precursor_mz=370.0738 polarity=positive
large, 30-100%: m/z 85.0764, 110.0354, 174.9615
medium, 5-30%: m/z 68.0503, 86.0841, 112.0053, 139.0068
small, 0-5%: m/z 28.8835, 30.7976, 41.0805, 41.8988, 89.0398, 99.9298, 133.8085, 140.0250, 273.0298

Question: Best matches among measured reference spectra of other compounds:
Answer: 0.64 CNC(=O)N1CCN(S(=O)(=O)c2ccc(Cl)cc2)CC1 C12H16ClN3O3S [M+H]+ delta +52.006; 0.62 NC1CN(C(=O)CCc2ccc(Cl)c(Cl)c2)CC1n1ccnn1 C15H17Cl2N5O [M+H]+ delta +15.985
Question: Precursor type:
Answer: [M+H]+
Question: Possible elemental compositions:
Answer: C14H16ClN5O3S (+0.8 ppm), C22H12ClN3O (-1.0 ppm), C19H12FNO6 (+4.5 ppm), C15H11N7O3S (+5.7 ppm), C16H14ClF2N3O3 (-7.2 ppm); 139 CHNOPSFCl formulas within 10 ppm
Question: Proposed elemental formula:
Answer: C14H16ClN5O3S
Question: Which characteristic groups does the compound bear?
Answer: sulfonamide; urea; benzene ring; piperazine; pyrazole; aryl chloride
Question: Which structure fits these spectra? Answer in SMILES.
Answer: N(C(=O)N1CCN(S(=O)(=O)c2ccccc2Cl)CC1)c1cn[nH]c1
Question: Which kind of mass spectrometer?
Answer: Bruker timsTOF Pro 2
Question: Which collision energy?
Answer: 40 eV
Question: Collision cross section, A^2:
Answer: 240.5
